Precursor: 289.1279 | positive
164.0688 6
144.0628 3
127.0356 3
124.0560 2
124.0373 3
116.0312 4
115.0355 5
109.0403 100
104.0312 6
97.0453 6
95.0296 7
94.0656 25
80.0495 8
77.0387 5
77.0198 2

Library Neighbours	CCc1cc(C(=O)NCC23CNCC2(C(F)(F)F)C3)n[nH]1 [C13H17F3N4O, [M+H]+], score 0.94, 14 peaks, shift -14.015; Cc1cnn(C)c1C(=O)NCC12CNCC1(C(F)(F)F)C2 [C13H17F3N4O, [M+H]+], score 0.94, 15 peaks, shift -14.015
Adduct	[M+H]+
Neutral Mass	288.1198
Candidate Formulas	C10H20F3N2O2P (-2.9 ppm), C12H15F3N4O (+2.9 ppm), C10H21FO8 (-4.9 ppm), C7H22ClN6O2P (-8.4 ppm); 31 CHNOPSFCl formulas within 10 ppm
Formula	C12H15F3N4O
Fragments	164.0688 C7H9F3N+; 109.0403 C5H5N2O+; 104.0312 C4H4F2N+; 94.0656 C6H8N+; 80.0495 C5H6N+
Smiles	Cn1ccc(C(=O)NCC23CNCC2(C(F)(F)F)C3)n1
Instrument	Bruker timsTOF Pro 2
Collision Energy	60 eV
Ccs	158.8
